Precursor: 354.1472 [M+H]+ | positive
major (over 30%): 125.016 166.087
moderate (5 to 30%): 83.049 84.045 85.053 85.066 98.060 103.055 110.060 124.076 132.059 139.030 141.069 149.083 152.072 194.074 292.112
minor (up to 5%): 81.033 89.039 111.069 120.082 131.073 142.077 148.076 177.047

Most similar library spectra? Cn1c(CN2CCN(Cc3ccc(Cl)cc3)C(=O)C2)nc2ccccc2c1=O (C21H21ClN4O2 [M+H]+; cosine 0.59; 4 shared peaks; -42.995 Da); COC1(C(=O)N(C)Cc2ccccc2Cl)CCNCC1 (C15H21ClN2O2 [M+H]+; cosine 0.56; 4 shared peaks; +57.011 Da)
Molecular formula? C18H24ClNO4
PRECURSOR_FORMULA: C18H25ClNO4+
Give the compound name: 3-[(3-chlorophenyl)methyl]-1-(4-methoxyoxane-4-carbonyl)pyrrolidin-3-ol
Report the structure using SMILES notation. COC1(C(=O)N2CCC(O)(Cc3cccc(Cl)c3)C2)CCOCC1
Which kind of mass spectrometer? Bruker timsTOF Pro 2
Which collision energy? 60 eV
Collision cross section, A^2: 181.8
